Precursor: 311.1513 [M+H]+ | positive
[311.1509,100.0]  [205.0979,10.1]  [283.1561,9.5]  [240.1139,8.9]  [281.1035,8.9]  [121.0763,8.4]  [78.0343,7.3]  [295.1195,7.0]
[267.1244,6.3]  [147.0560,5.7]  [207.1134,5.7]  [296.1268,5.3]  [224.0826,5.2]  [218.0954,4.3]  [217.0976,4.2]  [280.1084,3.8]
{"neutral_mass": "310.1430", "candidate_formulas": "C17H18N4O2 (+3.4 ppm), C9H23ClN8S (-4.7 ppm), C12H18F4N4O (+7.6 ppm), C15H28Cl2O2 (-8.4 ppm); 32 CHNOPSFCl formulas within 10 ppm", "formula": "C17H18N4O2", "fragments": "296.1268 C16H16N4O2+, 295.1195 C16H15N4O2+, 283.1561 C16H19N4O+, 281.1035 C15H13N4O2+, 267.1244 C15H15N4O+, 217.0976 C12H13N2O2+, 205.0979 C11H13N2O2+, 78.0343 C5H4N+", "neutral_losses": "CH3 (a methyl radical) to 296.1268, CO (carbon monoxide) to 283.1561", "smiles": "Cc1noc2nc(C(C)C)cc(C(=O)N(C)c3ccccn3)c12", "instrument": "Bruker timsTOF Pro 2", "collision_energy": "stepped 20/40/60 eV", "ccs": "170.9"}
